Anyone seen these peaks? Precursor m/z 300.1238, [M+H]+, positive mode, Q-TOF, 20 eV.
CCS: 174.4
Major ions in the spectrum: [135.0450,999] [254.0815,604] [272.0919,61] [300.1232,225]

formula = C17H17NO4
groups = ester; amide; methoxy; benzene ring
smiles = CCOC(=O)c1cccc(NC(=O)c2ccccc2OC)c1
